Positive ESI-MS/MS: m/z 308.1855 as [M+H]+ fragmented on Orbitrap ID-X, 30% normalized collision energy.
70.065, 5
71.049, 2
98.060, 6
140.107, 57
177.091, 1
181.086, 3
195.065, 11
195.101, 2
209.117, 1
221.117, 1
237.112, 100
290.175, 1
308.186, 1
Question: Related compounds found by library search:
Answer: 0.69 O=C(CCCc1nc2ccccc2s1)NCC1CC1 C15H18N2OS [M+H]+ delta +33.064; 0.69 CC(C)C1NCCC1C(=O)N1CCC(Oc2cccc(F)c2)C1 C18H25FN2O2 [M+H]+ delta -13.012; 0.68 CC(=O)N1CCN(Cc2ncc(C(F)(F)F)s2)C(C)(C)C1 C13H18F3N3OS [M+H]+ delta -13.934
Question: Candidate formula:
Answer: C17H25NO4
Question: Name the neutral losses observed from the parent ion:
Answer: C4H9N (pyrrolidine) to 237.112
Question: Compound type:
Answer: Carbonyl compounds
Question: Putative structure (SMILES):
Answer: COc1cc(OC)c(C(=O)CCCN2CCCC2)c(OC)c1
Question: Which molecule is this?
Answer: Buflomedil
